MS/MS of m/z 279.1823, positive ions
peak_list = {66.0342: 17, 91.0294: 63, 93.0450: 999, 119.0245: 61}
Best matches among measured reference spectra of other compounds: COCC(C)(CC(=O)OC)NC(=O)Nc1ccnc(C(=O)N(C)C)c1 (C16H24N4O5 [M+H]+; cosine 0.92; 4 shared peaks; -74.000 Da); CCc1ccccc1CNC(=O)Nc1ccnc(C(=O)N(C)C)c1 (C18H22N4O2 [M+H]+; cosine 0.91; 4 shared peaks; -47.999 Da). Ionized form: [M+H]+. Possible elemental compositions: C14H22N4O2 (+2.7 ppm), C12H27N2O3P (-3.3 ppm), C9H23ClN8 (+5.8 ppm), C13H26O6 (+7.5 ppm); 8 CHNOPSFCl formulas within 10 ppm. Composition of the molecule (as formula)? C14H22N4O2. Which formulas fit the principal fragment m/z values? 119.0245 C6H3N2O+; 93.0450 C5H5N2+; 91.0294 C5H3N2+. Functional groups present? amide; urea; pyridine. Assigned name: N,N-dimethyl-6-{[(pentan-3-yl)carbamoyl]amino}pyridine-2-carboxamide. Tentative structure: CCC(CC)NC(=O)Nc1cccc(C(=O)N(C)C)n1. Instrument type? Bruker timsTOF Pro 2. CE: 60 eV. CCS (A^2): 172.6.
